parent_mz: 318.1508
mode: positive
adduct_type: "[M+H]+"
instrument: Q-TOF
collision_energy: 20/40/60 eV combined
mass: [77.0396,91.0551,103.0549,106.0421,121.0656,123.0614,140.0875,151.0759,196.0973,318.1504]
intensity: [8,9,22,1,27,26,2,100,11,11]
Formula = C18H20FNO3
Smiles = COc1ccc(CC(=O)NC(C)c2cccc(F)c2)c(OC)c1
